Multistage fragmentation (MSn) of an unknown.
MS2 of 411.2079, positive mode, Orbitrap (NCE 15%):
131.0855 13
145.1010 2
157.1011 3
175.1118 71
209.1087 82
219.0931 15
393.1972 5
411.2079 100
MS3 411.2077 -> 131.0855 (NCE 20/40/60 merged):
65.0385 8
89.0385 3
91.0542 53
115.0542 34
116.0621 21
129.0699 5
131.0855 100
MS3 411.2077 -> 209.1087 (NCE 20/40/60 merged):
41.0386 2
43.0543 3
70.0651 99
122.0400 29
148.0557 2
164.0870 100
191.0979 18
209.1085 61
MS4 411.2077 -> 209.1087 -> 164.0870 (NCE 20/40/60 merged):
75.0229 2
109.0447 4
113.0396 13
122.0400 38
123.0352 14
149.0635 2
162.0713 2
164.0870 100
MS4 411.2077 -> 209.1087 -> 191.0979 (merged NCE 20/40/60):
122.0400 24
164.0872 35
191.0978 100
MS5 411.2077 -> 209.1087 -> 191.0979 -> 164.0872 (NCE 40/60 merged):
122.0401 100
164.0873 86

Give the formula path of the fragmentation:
C24H28FN2O3+ -(C14H17FN2O3)-> C10H11+
C24H28FN2O3+ -(C13H14O2)-> C11H14FN2O+ -(CH3NO)-> C10H11FN+
C24H28FN2O3+ -(C13H14O2)-> C11H14FN2O+ -(H2O)-> C11H12FN2+ -(CHN)-> C10H11FN+
Question: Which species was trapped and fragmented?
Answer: [M+H]+
Question: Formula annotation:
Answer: C24H27FN2O3
Question: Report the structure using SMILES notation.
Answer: Cc1ccccc1C1(C(=O)NC2CCCN(c3ccccc3F)C2=O)CCOCC1
